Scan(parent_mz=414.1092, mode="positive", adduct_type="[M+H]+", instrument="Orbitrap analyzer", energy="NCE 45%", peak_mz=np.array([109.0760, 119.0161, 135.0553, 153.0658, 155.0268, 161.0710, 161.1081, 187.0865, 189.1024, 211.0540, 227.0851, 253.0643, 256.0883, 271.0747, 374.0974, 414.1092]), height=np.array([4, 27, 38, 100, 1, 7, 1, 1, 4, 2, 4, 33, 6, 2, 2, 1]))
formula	C18H18F3N3O3S
smiles	O=S1(=O)CCC(n2nc3c(c2C(=O)Nc2ccccc2C(F)(F)F)CCC3)C1
